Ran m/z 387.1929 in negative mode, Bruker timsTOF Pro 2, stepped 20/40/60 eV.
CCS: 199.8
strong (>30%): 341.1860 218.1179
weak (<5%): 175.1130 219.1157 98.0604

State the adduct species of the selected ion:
[M+HCOO]-
Formula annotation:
C20H26N2O3
Neutral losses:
CH2O2 (formic acid from the adduct) to 341.1860
Substructures:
amide, benzene ring
SMILES:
CCc1onc(C)c1CNC(=O)C1CCCOC1c1ccc(C)cc1
